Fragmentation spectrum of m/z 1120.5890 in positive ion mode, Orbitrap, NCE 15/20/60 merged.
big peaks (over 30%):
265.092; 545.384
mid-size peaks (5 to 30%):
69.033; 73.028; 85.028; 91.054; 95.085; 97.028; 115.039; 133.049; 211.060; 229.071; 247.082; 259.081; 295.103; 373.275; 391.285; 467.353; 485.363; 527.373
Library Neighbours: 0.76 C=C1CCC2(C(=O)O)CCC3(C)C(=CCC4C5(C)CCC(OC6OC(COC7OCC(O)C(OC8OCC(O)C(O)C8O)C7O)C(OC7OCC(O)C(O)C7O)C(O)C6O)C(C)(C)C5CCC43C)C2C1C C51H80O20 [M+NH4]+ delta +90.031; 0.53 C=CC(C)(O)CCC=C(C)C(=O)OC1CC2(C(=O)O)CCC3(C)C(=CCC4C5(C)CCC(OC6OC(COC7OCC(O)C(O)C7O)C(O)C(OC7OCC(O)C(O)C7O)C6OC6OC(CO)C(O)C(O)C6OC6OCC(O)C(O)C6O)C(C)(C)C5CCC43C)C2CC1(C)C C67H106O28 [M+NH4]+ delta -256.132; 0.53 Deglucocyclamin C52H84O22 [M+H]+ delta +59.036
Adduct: [M+NH4]+
Formula: C54H86O23
Smiles: C=C(C)C(C)C1OC23CC4(CO2)C(CCC2C5(C)CCC(OC6OCC(O)C(OC7OC(CO)C(O)C(OC8OCC(O)C(O)C8O)C7O)C6OC6OC(CO)C(O)C6O)C(C)(C)C5CCC24C)C3C(C)(O)C1OC(C)=O
